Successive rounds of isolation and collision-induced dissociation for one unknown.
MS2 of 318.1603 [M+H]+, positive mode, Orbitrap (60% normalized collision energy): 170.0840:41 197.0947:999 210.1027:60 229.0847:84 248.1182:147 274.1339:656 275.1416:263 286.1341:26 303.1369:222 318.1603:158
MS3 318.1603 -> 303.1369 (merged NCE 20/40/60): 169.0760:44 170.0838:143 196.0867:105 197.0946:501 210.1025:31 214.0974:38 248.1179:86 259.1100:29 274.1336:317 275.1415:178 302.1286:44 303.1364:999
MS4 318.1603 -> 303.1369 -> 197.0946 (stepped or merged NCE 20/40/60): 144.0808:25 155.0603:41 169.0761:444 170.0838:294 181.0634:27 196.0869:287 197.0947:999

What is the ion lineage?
C20H20N3O+ -(CH3)-> C19H17N3O+ -(C7H6O)-> C12H11N3+
- Neutral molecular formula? C20H19N3O
- Give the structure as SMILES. COc1ccc(N2C(C)=Nc3ccc(C)c4nc(C)cc2c34)cc1
